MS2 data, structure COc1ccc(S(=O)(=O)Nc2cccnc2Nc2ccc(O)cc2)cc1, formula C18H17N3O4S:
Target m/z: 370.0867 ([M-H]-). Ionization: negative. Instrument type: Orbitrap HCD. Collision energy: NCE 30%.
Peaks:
MAJOR, over 30%: [171.0117]
MODERATE, 5 to 30%: [198.0667,370.0854]
